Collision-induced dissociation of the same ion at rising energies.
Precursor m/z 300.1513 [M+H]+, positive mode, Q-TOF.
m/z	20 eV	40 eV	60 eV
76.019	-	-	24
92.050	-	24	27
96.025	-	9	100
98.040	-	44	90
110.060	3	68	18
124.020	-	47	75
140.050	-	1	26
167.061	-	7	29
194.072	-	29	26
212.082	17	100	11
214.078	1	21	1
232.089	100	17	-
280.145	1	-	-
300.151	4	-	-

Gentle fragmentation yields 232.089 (C12H11FN3O+) as the main ion, while stronger fragmentation makes 96.025 (C5H3FN+) the main ion.
fragments	232.089 C12H11FN3O+, 214.078 C12H9FN3+, 212.082 C12H10N3O+, 194.072 C12H8N3+, 167.061 C11H7N2+, 124.020 C6H3FNO+, 98.040 C5H5FN+, 96.025 C5H3FN+
formula	C17H18FN3O
smiles	O=C(Nc1cccc(NC2CCCC2)c1)c1ccncc1F
name	N-[3-(cyclopentylamino)phenyl]-3-fluoropyridine-4-carboxamide
